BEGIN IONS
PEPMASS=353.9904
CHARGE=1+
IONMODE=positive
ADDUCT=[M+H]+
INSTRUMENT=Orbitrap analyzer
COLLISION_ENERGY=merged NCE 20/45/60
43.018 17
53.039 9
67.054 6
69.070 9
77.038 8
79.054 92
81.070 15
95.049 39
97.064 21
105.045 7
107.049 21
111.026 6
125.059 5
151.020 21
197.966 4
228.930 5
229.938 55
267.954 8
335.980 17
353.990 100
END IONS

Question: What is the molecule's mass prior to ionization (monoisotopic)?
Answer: 352.9834
Question: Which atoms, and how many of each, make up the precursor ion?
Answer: C13H13BrN3O2S+
Question: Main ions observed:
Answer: 229.938 C6H5BrN3S+, 95.049 C6H7O+, 79.054 C6H7+
Question: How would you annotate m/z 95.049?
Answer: C6H7O+
Question: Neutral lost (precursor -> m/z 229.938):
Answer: C7H8O2
Question: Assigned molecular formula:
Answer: C13H12BrN3O2S
Question: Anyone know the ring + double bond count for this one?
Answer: 9
Question: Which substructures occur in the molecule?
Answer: lactone; thioether; pyridine; imidazole; aryl bromide
Question: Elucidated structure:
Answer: O=C1OC(CSc2nc3ncc(Br)cc3[nH]2)CC12CC2
